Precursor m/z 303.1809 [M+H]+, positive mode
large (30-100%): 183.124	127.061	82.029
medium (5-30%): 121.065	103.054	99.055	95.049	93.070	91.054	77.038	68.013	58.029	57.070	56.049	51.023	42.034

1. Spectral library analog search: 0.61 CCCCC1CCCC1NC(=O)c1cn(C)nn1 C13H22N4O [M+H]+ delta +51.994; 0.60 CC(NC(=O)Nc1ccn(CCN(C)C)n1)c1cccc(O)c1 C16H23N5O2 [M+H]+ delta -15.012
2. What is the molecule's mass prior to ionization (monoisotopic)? 302.1743
3. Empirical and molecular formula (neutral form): C16H22N4O2
4. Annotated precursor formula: C16H23N4O2+
5. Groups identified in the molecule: amide; phenol; benzene ring
6. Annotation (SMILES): CC(c1cccc(O)c1)N(C)C(=O)c1cn(C(C)(C)C)nn1
7. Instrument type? Orbitrap ID-X, MSn scans merged into one pseudo-MS2
8. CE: merged NCE 15/20/40/60
